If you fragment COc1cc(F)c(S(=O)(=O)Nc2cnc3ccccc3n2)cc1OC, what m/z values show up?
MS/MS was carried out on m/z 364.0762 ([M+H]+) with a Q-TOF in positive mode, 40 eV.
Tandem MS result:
m/z 77.039,12  79.054,5  84.037,4  95.029,7  97.045,15  112.032,18  118.053,5  123.025,4  125.040,6  127.056,11  140.027,9  141.035,17  143.051,32  145.064,21  155.051,100  171.046,75
